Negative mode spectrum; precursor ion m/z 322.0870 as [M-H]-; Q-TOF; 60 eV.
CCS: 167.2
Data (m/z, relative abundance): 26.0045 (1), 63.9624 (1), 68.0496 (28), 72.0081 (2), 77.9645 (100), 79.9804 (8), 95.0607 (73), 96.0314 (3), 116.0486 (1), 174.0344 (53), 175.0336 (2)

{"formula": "C14H17N3O4S", "smiles": "c1(C)cnn(C)c1S(=O)(=O)NC(Cc1ccccc1)C(=O)O"}
